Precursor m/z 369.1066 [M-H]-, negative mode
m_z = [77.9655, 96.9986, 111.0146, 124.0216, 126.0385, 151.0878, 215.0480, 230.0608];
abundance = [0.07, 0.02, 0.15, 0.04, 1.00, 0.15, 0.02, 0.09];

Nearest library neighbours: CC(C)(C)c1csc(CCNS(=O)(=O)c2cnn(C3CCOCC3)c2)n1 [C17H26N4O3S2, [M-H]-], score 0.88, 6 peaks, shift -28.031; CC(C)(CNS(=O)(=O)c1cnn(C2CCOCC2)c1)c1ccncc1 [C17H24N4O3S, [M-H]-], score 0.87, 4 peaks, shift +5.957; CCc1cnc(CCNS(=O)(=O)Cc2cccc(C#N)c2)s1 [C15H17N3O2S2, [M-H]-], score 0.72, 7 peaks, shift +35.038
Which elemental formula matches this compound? C15H22N4O3S2
Key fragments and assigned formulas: 230.0608 C8H12N3O3S-, 151.0878 C8H11N2O-, 126.0385 C6H8NS-, 124.0216 C6H6NS-, 111.0146 C5H5NS-, 77.9655 NO2S-
Seeing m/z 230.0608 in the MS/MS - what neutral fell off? C7H9NS
Structure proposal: s1cc(C)nc1C(C)CNS(=O)(=O)c1cnn(C2CCOCC2)c1
Instrument: Bruker timsTOF Pro 2
Energy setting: 40 eV
CCS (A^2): 192.9
